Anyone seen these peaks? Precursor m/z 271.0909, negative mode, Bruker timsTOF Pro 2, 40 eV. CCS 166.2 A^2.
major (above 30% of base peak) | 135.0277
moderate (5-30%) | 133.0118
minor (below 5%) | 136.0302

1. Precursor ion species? [M-H]-
2. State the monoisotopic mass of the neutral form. 272.0983
3. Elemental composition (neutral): C15H16N2OS
4. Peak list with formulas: 135.0277 C8H7S-; 133.0118 C8H5S-
5. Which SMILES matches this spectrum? O=C(NCCn1cccc1)C1CSc2ccccc21
